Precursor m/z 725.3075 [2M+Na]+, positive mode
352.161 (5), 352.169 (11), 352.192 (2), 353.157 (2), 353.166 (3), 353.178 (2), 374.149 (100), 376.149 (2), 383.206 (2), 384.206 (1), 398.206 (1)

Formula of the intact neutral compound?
C20H21N3O3
Write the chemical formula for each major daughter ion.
374.149 C20H21N3NaO3+
Instrument:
Bruker timsTOF Pro 2
Which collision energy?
20 eV
CCS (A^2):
272.4
